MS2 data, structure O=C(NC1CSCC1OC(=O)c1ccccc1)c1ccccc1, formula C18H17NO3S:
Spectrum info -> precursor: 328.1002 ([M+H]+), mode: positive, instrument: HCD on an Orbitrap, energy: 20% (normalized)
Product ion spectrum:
m/z: 103.0208; 105.0331; 122.0596; 206.0635
Abundance: 22; 360; 57; 999
label: C4H7OS+; C7H5O+; C7H8NO+; C11H12NOS+
